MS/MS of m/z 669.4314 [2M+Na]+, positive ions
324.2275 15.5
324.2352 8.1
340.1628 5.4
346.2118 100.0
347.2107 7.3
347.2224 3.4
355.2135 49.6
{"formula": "C17H29N3O3", "instrument": "Bruker timsTOF Pro 2", "collision_energy": "20 eV", "ccs": "254.0"}
